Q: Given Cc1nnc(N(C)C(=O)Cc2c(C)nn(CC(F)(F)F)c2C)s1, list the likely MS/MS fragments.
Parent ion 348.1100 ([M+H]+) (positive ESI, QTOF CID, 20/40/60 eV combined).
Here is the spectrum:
+++, above 30% of base peak: [219.0746 [C9H10F3N2O+],130.0439 [C4H8N3S+],191.0796 [C8H10F3N2+]]
++, 5-30%: [124.0374,348.1112 [C13H17F3N5OS+]]
+, below 5%: [108.0689,150.0531,89.0177]
